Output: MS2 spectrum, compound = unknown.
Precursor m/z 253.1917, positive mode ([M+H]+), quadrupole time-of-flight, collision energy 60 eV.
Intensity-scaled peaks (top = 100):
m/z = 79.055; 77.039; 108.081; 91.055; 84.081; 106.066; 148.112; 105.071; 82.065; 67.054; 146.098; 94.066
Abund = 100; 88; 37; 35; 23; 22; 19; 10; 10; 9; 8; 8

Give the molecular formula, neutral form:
C14H24N2O2
SMILES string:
CC1(C)CN(CC(N)=O)CC2(CC3CCC2C3)O1
